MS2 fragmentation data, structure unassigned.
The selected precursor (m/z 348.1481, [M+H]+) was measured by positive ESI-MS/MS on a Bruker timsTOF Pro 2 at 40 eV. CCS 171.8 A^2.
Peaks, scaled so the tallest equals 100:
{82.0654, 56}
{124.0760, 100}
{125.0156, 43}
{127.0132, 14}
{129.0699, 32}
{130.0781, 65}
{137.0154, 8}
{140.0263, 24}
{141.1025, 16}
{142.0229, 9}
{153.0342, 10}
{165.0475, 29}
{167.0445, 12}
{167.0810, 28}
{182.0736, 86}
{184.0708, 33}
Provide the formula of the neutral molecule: C18H22ClN3O2. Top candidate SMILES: Cc1noc(C)c1CCNC(=O)NCC1(c2cccc(Cl)c2)CC1.
